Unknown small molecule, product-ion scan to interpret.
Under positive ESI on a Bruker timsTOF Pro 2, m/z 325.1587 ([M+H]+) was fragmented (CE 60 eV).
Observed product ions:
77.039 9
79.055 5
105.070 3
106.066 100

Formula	C16H24N2O3S
Smiles	C=CCNS(=O)(=O)Cc1ccc(NC(=O)CC(C)(C)C)cc1
Name	3,3-dimethyl-N-(4-{[(prop-2-en-1-yl)sulfamoyl]methyl}phenyl)butanamide
